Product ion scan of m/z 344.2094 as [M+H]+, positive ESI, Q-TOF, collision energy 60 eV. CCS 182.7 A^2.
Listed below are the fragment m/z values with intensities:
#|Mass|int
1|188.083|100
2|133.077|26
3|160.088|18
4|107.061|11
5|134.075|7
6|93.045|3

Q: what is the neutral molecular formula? C18H25N5O2. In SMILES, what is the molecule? Cc1cc(C)n2nc(C)c(C(=O)NCC3CN(C4CC4)CCO3)c2n1.
